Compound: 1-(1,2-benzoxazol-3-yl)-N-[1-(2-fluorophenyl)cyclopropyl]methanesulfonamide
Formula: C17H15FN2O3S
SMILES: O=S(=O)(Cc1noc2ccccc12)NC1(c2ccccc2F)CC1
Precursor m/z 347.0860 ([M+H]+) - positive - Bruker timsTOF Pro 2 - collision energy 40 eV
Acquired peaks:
strong (>30%): 135.061 115.055 133.045 109.045
medium (5-30%): 150.072 151.079 132.045
weak (<5%): 77.039 104.050
